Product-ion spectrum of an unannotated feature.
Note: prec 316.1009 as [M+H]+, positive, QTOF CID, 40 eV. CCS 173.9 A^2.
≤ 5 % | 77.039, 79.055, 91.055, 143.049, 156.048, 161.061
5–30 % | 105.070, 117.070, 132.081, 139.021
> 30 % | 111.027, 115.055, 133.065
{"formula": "C17H17NO3S", "smiles": "Cc1ccc(CC(=O)NC2CC(C(=O)O)c3ccccc32)s1"}
